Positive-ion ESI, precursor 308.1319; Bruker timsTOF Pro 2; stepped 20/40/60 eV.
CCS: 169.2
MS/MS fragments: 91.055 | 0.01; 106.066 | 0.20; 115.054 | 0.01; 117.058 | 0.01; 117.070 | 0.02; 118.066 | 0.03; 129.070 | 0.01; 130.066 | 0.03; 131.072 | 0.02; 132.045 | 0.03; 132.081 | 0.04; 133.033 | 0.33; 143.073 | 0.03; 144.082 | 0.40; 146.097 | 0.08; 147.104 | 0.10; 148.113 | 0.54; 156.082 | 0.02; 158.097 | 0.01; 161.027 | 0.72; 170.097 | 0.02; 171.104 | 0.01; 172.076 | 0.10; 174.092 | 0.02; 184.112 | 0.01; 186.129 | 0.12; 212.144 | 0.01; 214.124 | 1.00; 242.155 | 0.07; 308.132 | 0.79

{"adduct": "[M+H]+", "formula": "C16H21NO3S", "smiles": "CC1Cc2ccccc2N(C(=O)CC2CCS(=O)(=O)C2)C1"}
